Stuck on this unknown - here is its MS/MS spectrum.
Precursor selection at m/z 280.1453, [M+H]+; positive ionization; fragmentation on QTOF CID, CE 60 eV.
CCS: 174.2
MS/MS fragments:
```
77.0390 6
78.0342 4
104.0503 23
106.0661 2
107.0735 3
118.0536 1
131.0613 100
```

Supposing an [M+H]+ ion, M works out to 280.1453 - 1.0073 = 279.1380 Da.
formula_candidates=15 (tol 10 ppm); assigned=C17H17N3O; error=+3.1 ppm; rdbe=11
Sub-formulas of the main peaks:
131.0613 C8H7N2+, loss of C9H11NO
107.0735 C7H9N+, loss of C10H9N2O
104.0503 C7H6N+, loss of C10H12N2O
77.0390 C6H5+, loss of C11H13N3O; phenyl
Q: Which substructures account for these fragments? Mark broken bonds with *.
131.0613 *Cc1c[nH]c2ncccc12
The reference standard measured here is N-(2,5-dimethylphenyl)-2-{1H-pyrrolo[2,3-b]pyridin-3-yl}acetamide, C17H17N3O, Cc1ccc(C)cc1NC(=O)Cc1c[nH]c2ncccc12.
